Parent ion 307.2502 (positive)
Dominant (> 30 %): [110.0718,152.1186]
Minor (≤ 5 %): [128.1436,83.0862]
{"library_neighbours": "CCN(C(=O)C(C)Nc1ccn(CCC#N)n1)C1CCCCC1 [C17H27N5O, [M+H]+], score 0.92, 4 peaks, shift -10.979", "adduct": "[M+H]+", "neutral_mass": "306.2420", "candidate_formulas": "C14H31FN4O2 (-0.6 ppm), C15H35N2O2P (-2.3 ppm), C17H30N4O (+3.1 ppm), C14H34N4OS (-7.9 ppm), C10H27FN10 (+8.2 ppm); 7 CHNOPSFCl formulas within 10 ppm", "formula": "C17H30N4O", "fragments": "152.1186 C8H14N3+; 128.1436 C8H18N+; 110.0718 C5H8N3+", "smiles": "CCN(C(=O)C(C)Nc1ccn(C(C)C)n1)C1CCCCC1", "name": "N-cyclohexyl-N-ethyl-2-{[1-(propan-2-yl)-1H-pyrazol-3-yl]amino}propanamide", "instrument": "Bruker timsTOF Pro 2", "collision_energy": "40 eV"}
